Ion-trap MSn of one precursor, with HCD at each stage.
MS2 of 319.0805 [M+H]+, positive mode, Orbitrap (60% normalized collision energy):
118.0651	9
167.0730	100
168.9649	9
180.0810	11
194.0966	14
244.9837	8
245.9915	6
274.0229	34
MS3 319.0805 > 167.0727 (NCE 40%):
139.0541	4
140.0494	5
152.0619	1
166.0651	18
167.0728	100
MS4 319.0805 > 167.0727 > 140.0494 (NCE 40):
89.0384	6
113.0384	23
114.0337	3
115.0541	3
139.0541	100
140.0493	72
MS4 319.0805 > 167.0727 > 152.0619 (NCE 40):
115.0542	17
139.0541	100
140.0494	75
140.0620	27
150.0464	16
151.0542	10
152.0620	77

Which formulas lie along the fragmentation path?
C16H20BrN2+ -(C4H11BrN)-> C12H9N+ -(C2H3)-> C10H6N+
C16H20BrN2+ -(C4H11BrN)-> C12H9N+ -(HN)-> C12H8+
- Elemental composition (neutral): C16H19BrN2
- Classification: Organoheterocyclic compounds > Pyridines and derivatives > Pheniramines
- Give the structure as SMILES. c1ccnc(C(CCN(C)C)c2ccc(Br)cc2)c1
- Proposed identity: Brompheniramine
